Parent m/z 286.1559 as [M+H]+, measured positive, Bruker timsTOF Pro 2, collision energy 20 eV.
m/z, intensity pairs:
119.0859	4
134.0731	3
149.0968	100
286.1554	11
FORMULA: C16H19N3O2
FRAGMENTS: 149.0968 C10H13O+; 119.0859 C9H11+
SMILES: COc1ccc(C)cc1CCNC(=O)c1cnc(C)cn1
